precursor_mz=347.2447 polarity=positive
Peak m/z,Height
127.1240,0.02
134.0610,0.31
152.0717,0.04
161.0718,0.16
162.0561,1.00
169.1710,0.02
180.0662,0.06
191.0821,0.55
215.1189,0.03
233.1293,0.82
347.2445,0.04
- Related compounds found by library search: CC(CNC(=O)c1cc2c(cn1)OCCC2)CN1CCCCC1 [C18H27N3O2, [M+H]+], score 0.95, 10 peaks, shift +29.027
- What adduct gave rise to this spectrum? [M+H]+
- Which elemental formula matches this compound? C19H30N4O2
- Exercise: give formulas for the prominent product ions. 233.1293 C13H17N2O2+, 191.0821 C10H11N2O2+, 162.0561 C9H8NO2+, 161.0718 C9H9N2O+, 134.0610 C8H8NO+
- Which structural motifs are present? amide, tertiary amine, pyridine, piperazine
- Common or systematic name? N-{2-[(4-ethylpiperazin-1-yl)methyl]propyl}-2H,3H,4H-pyrano[2,3-c]pyridine-6-carboxamide
- Resolved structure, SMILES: CCN1CCN(CC(C)CNC(=O)c2cc3c(cn2)OCCC3)CC1
- Which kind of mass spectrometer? Bruker timsTOF Pro 2
- Energy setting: 40 eV
- Collision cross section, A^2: 189.4
